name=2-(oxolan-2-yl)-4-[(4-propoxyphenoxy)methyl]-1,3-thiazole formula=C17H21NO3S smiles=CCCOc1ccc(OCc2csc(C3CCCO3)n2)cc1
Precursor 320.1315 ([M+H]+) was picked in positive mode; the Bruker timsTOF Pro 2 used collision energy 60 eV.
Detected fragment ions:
minor [up to 5%]: 98.0059 [C4H4NS+] / 99.0137 [C4H5NS+] / 112.0208 [C5H6NS+] / 113.0291 [C5H7NS+] / 117.0573 / 123.0444 [C7H7O2+] / 138.0373 [C7H8NS+] / 147.0442 [C9H7O2+] / 258.0590 [C14H12NO2S+]
intermediate [5 to 30%]: 70.9951
dominant [over 30%]: 71.0493 [C4H7O+] / 150.0374 [C8H8NS+]
CCS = 179.5
